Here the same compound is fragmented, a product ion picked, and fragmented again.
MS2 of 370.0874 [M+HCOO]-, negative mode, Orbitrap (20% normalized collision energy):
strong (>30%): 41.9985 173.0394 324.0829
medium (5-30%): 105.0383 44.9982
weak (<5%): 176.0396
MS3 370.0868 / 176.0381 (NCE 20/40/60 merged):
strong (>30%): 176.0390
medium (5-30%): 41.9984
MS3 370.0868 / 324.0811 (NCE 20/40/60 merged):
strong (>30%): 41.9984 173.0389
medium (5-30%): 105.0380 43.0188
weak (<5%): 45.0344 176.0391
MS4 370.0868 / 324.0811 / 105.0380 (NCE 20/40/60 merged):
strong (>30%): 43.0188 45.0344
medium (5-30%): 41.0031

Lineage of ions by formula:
C15H17FN3O5S-, minus CH2O2 gives C14H15FN3O3S-, minus C10H6FN3O2 gives C4H9OS-
- Deduce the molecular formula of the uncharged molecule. C14H16FN3O3S
- Structure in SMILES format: C(C)OCCSc1nnc(CNC(=O)c2ccc(F)cc2)o1
